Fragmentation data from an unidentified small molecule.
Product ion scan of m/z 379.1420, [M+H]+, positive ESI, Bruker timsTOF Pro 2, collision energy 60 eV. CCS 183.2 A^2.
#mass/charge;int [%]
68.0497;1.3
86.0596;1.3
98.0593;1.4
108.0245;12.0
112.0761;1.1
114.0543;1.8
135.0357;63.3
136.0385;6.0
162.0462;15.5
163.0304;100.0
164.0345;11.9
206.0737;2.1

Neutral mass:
378.1339
Precursor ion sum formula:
C17H20FN4O5+
Top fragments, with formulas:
163.0304 C8H4FN2O+; 162.0462 C8H5FN3+; 135.0357 C7H4FN2+
Which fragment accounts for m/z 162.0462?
C8H5FN3+
Which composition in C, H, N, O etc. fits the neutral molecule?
C17H19FN4O5
Structural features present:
carboxylic acid; amide; benzene ring; morpholine; imidazole; aryl fluoride
What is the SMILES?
CC(=O)N(CC(=O)O)CC1CN(C(=O)c2cc(F)cc3[nH]cnc23)CCO1
